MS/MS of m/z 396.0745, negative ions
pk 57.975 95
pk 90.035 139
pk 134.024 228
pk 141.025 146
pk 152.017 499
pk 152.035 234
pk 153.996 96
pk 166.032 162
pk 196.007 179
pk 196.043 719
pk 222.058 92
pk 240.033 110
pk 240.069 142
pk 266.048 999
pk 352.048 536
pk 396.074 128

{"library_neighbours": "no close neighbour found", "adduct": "[M-H]-", "candidate_formulas": "C12H19F4NO7S (-0.1 ppm), C19H16FN5S2 (-3.4 ppm), C17H19NO8S (-3.4 ppm); 92 CHNOPSFCl formulas within 5 ppm", "formula": "C17H19NO8S", "fragments": "352.048 C15H14NO7S-; 266.048 C12H12NO4S-; 196.043 C9H10NO2S-; 196.007 C8H6NO3S-; 152.017 C7H6NOS-", "smiles": "O=C1C(C(C)O)C2SC(C3CCCO3)=C(C(=O)OCc3oc(=O)oc3C)N12", "name": "Faropenem daloxate", "instrument": "Orbitrap ID-X, MSn scans merged into one pseudo-MS2", "collision_energy": "merged NCE 15/20/40/60"}
